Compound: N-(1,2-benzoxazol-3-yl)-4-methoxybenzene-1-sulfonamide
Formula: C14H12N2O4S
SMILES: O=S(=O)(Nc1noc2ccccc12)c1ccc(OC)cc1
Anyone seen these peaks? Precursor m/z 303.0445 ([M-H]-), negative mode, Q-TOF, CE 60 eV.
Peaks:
MAJOR [above 30% of base peak]	92.027 108.021 132.032
MODERATE [5-30%]	104.038 107.050 118.029
MINOR [below 5%]	63.963 80.026 90.034 105.021 139.992 171.013 195.995
Ion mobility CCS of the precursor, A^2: 169.6
